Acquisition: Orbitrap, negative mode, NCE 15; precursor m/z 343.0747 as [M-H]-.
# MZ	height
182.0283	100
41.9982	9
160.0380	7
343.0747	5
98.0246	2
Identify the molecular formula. C15H15F3N2O2S
What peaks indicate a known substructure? 41.9982 = cyanate
Identify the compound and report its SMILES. CC(O)(CNC(=O)Nc1cccc(C(F)(F)F)c1)c1cccs1
